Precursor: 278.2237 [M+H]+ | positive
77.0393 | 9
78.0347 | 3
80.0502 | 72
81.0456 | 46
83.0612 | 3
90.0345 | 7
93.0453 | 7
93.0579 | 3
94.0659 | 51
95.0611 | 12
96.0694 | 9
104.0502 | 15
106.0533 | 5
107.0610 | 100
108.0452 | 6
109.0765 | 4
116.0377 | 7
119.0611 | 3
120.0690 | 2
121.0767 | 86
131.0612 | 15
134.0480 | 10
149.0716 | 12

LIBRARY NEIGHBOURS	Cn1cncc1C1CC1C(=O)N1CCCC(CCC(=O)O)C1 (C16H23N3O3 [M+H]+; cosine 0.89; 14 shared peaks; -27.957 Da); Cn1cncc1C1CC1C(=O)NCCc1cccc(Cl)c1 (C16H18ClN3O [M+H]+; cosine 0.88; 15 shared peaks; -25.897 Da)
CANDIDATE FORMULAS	C13H28FN3O2 (-0.5 ppm), C14H32NO2P (-2.3 ppm), C16H27N3O (+3.6 ppm), C9H24FN9 (+9.2 ppm); 6 CHNOPSFCl formulas within 10 ppm
FORMULA	C16H27N3O
PRECURSOR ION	C16H28N3O+
RDBE	5
SMILES	CCCCN(CCCC)C(=O)C1CC1c1cncn1C
INSTRUMENT	Bruker timsTOF Pro 2
COLLISION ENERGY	60 eV
